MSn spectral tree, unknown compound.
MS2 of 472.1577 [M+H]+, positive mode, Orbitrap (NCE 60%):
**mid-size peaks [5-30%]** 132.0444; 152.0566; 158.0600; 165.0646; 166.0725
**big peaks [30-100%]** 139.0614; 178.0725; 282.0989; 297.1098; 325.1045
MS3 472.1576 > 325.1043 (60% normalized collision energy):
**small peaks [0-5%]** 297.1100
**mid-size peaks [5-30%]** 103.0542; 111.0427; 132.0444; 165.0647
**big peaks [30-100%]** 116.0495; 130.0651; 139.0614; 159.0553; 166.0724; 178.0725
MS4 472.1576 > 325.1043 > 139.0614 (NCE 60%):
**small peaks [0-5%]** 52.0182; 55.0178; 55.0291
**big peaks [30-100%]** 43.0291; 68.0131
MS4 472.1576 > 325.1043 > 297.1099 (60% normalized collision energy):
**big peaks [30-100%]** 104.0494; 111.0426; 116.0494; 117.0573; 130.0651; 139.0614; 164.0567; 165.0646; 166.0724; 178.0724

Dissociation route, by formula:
C20H22N7O7+ -(C5H9NO4)-> C15H13N6O3+ -(C10H6N2O2)-> C5H7N4O+
C20H22N7O7+ -(C5H9NO4)-> C15H13N6O3+ -(CO)-> C14H13N6O2+
1. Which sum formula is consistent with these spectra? C20H21N7O7
2. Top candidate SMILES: Nc1nc(=O)c2c([nH]1)NCC1CN(c3ccc(C(=O)NC(CCC(=O)O)C(=O)O)cc3)C(=O)N21
